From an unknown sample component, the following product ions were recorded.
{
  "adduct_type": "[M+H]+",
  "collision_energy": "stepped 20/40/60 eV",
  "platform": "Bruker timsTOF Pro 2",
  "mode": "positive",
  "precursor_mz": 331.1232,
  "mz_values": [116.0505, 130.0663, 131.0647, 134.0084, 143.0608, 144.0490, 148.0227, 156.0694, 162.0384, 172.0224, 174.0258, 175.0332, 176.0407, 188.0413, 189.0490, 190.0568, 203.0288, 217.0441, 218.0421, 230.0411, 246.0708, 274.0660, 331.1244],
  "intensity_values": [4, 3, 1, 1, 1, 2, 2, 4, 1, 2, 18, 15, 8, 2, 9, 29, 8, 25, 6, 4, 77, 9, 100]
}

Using [M+H]+, the arithmetic 331.1232 - 1.0073 gives 330.1159 Da for M.
Entry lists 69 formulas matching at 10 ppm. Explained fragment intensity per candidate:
C10H17F3N4O5 +2.5 ppm, 91%
C16H18N4O2S +2.7 ppm, 97%
C14H20FN2O4P +4.4 ppm, 91%
C11H19ClN8S +5.2 ppm, 93%
Looks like C16H18N4O2S is the answer: fragments fit, +2.7 ppm, RDBE 10.
With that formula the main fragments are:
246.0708 C12H12N3OS+, loss of C4H7NO
217.0441 C11H9N2OS+, loss of C5H10N2O
190.0568 C10H10N2S+, loss of C6H9N2O2
175.0332 C9H7N2S+, loss of C7H12N2O2
174.0258 C9H6N2S+, loss of C7H13N2O2
Likely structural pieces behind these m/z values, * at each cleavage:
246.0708 *CNC(=O)c1cccc(-n2ccnc2SC)c1
217.0441 *C(=O)c1cccc(-n2ccnc2SC)c1
190.0568 *c1cccc(-n2ccnc2SC)c1
175.0332 *Sc1nccn1-c1cccc(*)c1
In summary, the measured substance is C=CCNC(=O)CNC(=O)c1cccc(-n2ccnc2SC)c1, of composition C16H18N4O2S.
